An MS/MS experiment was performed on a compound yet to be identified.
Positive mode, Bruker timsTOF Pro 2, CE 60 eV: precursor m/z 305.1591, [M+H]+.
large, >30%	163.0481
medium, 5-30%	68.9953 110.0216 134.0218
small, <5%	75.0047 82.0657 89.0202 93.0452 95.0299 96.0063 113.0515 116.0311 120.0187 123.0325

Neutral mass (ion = [M+H]+): 305.1591 - 1.0073 = 304.1518 Da.
Of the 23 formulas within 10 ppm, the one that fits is C13H19F3N4O (+2.4 ppm, RDBE 5).
Formulas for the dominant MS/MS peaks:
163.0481 C6H6F3N2+, loss of C7H14N2O
134.0218 C5H3F3N+, loss of C8H17N3O
116.0311 C5H4F2N+, loss of C8H16FN3O
68.9953 CF3+, loss of C12H20N4O
Explained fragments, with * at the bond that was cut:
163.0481 *Cc1cc(C(F)(F)F)nn1C
68.9953 *C(F)(F)F
Verdict: (3R)-3-ethyl-4-{[1-methyl-3-(trifluoromethyl)-1H-pyrazol-5-yl]methyl}-1,4-diazepan-2-one, formula C13H19F3N4O, SMILES CCC1C(=O)NCCCN1Cc1cc(C(F)(F)F)nn1C.
